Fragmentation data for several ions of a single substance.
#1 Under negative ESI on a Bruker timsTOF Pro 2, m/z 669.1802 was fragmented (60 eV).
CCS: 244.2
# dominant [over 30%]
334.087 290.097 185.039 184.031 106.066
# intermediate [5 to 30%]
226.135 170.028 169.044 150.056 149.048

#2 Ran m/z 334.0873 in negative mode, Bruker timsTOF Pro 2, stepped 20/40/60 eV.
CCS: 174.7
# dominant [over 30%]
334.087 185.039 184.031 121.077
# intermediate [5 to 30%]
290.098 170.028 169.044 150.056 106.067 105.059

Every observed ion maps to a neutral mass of 335.0937 from 669.1802 as [2M-H]-, 335.0946 from 334.0873 as [M-H]-.
formula	C15H17N3O4S
fragments	from the [M-H]- precursor, 290.098 C14H16N3O2S-, 185.039 C7H9N2O2S-, 184.031 C7H8N2O2S-, 121.077 C7H9N2-, 106.067 C7H8N-
smiles	CN(c1ccc(C(=O)O)cc1)S(=O)(=O)c1cnc2n1CCCC2
name	4-{N-methyl-5H,6H,7H,8H-imidazo[1,2-a]pyridine-3-sulfonamido}benzoic acid
